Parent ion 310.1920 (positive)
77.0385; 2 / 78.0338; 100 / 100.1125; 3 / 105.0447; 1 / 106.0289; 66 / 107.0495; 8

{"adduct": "[M+H]+", "formula": "C19H23N3O", "smiles": "CC1CCCCN1Cc1ccc(NC(=O)c2cccnc2)cc1", "instrument": "Bruker timsTOF Pro 2", "collision_energy": "60 eV", "ccs": "185.1"}
